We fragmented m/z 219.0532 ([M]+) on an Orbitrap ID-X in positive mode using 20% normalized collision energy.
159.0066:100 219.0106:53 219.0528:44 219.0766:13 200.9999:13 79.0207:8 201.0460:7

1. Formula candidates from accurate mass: C6H12F3NO2S (-1.5 ppm), C8H10FNO5 (-2.5 ppm), C11H9NO4 (+2.7 ppm), C12H5N5 (-3.4 ppm), C9H11F2NOS (+3.7 ppm)
2. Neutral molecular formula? C11H9NO4
